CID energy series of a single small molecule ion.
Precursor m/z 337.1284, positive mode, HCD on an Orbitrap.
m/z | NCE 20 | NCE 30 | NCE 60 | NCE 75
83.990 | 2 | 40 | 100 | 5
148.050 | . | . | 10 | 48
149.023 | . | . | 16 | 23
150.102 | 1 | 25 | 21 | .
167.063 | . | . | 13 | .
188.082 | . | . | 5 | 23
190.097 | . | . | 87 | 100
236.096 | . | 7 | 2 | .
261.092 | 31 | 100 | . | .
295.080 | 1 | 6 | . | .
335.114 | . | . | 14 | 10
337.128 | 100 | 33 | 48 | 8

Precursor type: [M+H]+. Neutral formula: C18H16N4O3. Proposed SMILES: o1nc(-c2ccnc(N3CCCC3)c2)nc1-c1ccc2c(c1)OCO2. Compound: 4-[5-(2H-1,3-BENZODIOXOL-5-YL)-1,2,4-OXADIAZOL-3-YL]-2-(PYRROLIDIN-1-YL)PYRIDINE.
